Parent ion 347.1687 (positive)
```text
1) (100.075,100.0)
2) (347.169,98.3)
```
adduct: [M+H]+
candidate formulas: C15H21F3N4O2 (-0.7 ppm), C16H25F2N2O2P (-2.2 ppm), C12H28ClFN4O2S (+2.5 ppm), C10H19FN10O3 (-3.3 ppm), C12H22F4N4O3 (-4.0 ppm); 29 CHNOPSFCl formulas within 5 ppm
formula: C15H21F3N4O2
diagnostic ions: 100.075 = methylene-morpholinium
smiles: O=C(CN1CCOCC1)N1CCC(n2ccc(C(F)(F)F)n2)CC1
instrument: Orbitrap ID-X
collision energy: NCE 20%
